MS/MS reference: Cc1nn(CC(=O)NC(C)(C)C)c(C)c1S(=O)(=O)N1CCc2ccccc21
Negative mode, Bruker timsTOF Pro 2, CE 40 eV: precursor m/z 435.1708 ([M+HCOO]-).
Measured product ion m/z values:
high | 172.031 173.038 290.097
mid | 108.069 109.077 171.023 276.081 389.164
CCS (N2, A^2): 199.2
